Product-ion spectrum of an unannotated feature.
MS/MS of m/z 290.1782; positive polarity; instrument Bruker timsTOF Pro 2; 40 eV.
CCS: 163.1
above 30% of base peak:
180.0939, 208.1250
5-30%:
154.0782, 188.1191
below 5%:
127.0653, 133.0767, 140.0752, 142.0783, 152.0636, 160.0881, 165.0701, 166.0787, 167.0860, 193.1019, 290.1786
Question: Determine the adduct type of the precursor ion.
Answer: [M+H]+
Question: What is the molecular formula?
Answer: C15H20FN5
Question: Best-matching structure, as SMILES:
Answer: C1CCN(c2ncnc(CC)c2F)CC1n1cc(C)cn1
